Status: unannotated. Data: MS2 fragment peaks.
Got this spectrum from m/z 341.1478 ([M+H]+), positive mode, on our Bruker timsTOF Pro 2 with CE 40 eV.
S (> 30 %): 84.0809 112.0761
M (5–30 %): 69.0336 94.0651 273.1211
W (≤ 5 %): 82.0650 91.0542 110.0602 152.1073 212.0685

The [M+H]+ assignment implies a neutral mass of 341.1478 - 1.0073 = 340.1405 Da.
62 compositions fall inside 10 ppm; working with C17H19F3N2O2 (+1.9 ppm; RDBE 8).
Given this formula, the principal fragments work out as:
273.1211 C13H16F3N2O+, loss of C4H4O
212.0685 C11H9F3N+, loss of C6H11NO2
112.0761 C6H10NO+, loss of C11H10F3NO
94.0651 C6H8N+, loss of C11H12F3NO2
84.0809 C5H10N+, loss of C12H10F3NO2; tetrahydropyridinium (piperidine type)
69.0336 C4H5O+, loss of C13H15F3N2O
Portions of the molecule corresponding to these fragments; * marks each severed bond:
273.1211 *N1CCC(C(=O)Nc2cccc(C(F)(F)F)c2)CC1
94.0651 *Nc1cccc(*)c1
84.0809 *C1CCN(*)CC1
69.0336 *C(=O)C1CC1
These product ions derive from O=C(Nc1cccc(C(F)(F)F)c1)C1CCN(C(=O)C2CC2)CC1, molecular formula C17H19F3N2O2.
